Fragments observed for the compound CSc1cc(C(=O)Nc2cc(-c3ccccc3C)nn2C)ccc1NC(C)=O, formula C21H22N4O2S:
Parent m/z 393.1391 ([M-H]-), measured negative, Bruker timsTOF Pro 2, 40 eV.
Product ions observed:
123.015 9
132.045 3 C8H6NO-
150.002 7
165.025 19
180.049 2 C9H10NOS-
292.092 7 C17H14N3S-
305.141 4 C18H17N4O-
317.141 2 C19H17N4O-
320.088 6 C18H14N3OS-
331.120 8 C19H15N4O2-
334.103 9 C19H16N3OS-
335.100 8 C18H15N4OS-
336.106 71
345.138 29
351.130 4 C19H19N4OS-
361.113 3 C20H17N4OS-
363.093 100 C19H15N4O2S-
377.109 12 C20H17N4O2S-
378.115 6 C20H18N4O2S-
393.140 11 C21H21N4O2S-
Collision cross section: 206.8
